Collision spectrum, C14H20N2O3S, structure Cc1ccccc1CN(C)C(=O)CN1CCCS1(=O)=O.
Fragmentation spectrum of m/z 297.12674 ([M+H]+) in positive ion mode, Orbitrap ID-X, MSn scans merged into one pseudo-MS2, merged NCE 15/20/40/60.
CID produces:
strong (>30%): 105.06974
medium (5-30%): 51.02300 77.03855 79.05423 95.04917 103.05427
weak (<5%): 53.03863 65.03860 297.12694
